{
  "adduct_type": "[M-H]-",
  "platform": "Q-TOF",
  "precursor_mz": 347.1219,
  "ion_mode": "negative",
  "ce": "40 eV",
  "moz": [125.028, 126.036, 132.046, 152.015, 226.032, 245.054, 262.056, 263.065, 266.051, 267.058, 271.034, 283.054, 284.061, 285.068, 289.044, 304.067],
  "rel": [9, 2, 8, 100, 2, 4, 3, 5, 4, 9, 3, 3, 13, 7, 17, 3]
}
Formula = C18H18F2N2O3
Smiles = CC(=O)Nc1cc(C(=O)Nc2cc(F)ccc2OC(C)C)ccc1F
